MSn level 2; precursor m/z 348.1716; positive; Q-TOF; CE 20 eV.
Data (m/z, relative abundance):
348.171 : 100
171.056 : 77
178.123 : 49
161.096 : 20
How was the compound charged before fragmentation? [M+H]+
Which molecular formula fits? C21H21N3O2
Functional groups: methoxy; urea; benzene ring; pyridine; pyrrolidine
Please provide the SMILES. COc1ccc(C2CCCN2C(=O)Nc2cccc3cnccc23)cc1
